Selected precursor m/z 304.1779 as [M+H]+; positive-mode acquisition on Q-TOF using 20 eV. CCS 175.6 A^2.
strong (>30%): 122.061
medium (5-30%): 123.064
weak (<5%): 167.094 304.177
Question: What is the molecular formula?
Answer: C15H21N5O2
Question: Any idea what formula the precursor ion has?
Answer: C15H22N5O2+
Question: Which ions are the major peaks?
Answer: 167.094 C7H11N4O+, 122.061 C7H8NO+
Question: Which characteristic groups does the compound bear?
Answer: amide, tertiary amine, piperazine
Question: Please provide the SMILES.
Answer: C1CN(C(=O)c2ccc(C)n2C)CCN1Cc1noc(C)n1
